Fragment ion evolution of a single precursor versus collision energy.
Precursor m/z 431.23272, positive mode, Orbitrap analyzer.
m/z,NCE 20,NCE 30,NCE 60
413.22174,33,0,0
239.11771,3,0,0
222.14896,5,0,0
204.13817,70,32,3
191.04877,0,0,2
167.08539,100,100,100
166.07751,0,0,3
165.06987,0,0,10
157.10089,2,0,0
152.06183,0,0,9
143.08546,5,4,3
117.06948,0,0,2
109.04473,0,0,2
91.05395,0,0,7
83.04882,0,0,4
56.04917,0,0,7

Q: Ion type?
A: [M+H]+
Q: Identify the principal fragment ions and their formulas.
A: 413.22174 C27H29N2O2+; 204.13817 C13H18NO+; 167.08539 C13H11+
Q: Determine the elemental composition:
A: C27H30N2O3
Q: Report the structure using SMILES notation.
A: O=C(NCC(O)(c1ccccc1)C1CCOCC1)NC(c1ccccc1)c1ccccc1
